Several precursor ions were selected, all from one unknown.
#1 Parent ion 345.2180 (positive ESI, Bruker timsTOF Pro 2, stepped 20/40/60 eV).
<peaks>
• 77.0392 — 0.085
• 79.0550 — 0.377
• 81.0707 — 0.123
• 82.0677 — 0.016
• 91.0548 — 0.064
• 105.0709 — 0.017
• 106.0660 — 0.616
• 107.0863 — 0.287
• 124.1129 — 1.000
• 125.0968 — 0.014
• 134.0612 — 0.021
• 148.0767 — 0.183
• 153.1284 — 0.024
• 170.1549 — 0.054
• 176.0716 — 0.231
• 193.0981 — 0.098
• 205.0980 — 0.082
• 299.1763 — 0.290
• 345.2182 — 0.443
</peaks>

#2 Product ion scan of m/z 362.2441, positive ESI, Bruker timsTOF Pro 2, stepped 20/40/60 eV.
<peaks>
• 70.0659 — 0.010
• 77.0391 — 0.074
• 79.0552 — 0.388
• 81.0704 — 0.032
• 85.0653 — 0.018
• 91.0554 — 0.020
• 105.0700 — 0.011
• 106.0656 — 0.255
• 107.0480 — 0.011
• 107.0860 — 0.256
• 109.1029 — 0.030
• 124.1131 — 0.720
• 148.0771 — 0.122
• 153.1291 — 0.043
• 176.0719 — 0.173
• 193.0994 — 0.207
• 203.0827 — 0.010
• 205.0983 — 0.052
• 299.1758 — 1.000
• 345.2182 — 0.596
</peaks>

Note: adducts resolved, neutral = 344.2107 from 345.2180 as [M+H]+, 344.2103 from 362.2441 as [M+NH4]+.
{"formula": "C20H28N2O3", "fragments": "from the [M+NH4]+ precursor, 345.2182 C20H29N2O3+, 299.1758 C18H23N2O2+, 124.1131 C8H14N+, 107.0860 C8H11+, 79.0552 C6H7+", "smiles": "CCOC1CC(NC(=O)Cc2ccc(NC(C)=O)cc2)C12CCCC2"}
